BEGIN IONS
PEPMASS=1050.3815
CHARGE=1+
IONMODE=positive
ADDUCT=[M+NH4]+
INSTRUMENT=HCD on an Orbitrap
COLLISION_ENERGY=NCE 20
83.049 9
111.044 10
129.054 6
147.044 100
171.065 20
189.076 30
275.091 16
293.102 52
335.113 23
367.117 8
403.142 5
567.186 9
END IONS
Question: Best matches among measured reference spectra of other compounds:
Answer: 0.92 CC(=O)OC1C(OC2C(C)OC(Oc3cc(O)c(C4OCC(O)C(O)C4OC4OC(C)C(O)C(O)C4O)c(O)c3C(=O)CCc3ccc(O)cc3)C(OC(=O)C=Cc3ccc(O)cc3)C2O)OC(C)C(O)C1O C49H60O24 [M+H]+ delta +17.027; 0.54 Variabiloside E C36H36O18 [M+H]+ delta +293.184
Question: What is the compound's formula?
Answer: C49H60O24
Question: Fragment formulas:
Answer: 189.076 C8H13O5+, 171.065 C8H11O4+, 147.044 C9H7O2+, 111.044 C6H7O2+, 83.049 C5H7O+
Question: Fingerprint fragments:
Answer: 147.044 = coumaroyl acylium
Question: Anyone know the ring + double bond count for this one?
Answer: 20
Question: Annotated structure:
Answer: CC(=O)OC1C(C)OC(OC2C(C)OC(OC3C(C)OC(c4c(O)cc(OC5OC(CO)C(O)C5O)c(C(=O)CCc5ccc(O)cc5)c4O)C(O)C3O)C(O)C2OC(=O)C=Cc2ccc(O)cc2)C(O)C1O
